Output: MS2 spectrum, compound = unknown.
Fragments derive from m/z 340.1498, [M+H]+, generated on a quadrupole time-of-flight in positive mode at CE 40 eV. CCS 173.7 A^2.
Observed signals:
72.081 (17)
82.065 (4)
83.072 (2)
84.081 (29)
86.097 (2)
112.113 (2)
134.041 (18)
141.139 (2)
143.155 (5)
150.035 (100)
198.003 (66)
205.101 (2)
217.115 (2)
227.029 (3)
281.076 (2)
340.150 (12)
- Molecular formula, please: C16H22FN3O2S
- Proposed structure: CCN(C)CC1CCN(S(=O)(=O)c2c[nH]c3cccc(F)c23)C1
